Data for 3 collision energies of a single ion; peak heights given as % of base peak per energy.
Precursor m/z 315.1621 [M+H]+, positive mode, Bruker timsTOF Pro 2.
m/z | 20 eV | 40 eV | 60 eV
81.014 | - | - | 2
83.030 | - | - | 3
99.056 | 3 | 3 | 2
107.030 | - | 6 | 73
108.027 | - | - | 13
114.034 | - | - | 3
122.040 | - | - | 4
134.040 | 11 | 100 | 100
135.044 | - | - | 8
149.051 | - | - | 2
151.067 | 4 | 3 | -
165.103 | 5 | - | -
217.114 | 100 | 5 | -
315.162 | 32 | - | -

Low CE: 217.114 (C13H14FN2+) most intense. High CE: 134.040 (C8H5FN+) most intense.
- Which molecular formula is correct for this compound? C17H19FN4O
- Structure, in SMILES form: Fc1cc(CNC2CCCC2Oc2cnn(C)c2)ccc1C#N
